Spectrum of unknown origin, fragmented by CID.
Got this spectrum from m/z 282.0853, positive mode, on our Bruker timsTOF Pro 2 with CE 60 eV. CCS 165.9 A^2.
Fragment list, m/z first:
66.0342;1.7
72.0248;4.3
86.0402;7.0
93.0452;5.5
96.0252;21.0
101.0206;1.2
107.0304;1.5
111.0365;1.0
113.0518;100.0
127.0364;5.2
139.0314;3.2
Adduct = [M+H]+
Neutral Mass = 281.0776
Precursor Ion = C13H11F3N3O+
Fragments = 139.0314 C6H4FN2O+, 93.0452 C5H5N2+
Formula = C13H10F3N3O
Rdbe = 9
Groups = urea, benzene ring, pyridine, aryl fluoride
Smiles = O=C(NCc1cc(F)ccc1F)Nc1ccncc1F
